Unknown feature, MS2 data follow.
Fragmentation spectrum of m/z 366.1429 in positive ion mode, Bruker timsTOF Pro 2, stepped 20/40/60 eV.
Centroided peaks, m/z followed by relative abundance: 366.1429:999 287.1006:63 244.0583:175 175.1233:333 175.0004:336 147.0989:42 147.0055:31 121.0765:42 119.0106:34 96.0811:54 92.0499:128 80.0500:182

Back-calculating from [M+H]+, 366.1429 - 1.0073 yields a neutral mass of 365.1356 Da.
10 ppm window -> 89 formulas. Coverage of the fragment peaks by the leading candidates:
C13H16FN9O3 -1.1 ppm, 100%
C13H24N3O7P +1.2 ppm, 100%
C18H18F3N3O2 +1.4 ppm, 100%
C13H16FN9O3 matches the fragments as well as C18H18F3N3O2; still, the formula is C18H18F3N3O2 (+1.4 ppm, RDBE 10).
Fragment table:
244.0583 C11H9F3NO2+, loss of C7H10N2
175.1233 C11H15N2+, loss of C7H4F3NO2
175.0004 C7H2F3O2+, loss of C11H17N3
92.0499 C6H6N+, loss of C12H13F3N2O2
80.0500 C5H6N+, loss of C13H13F3N2O2
Confirmed: O=C(NC1CCN(Cc2ccncc2)CC1)c1cc(F)c(F)c(O)c1F (C18H18F3N3O2).
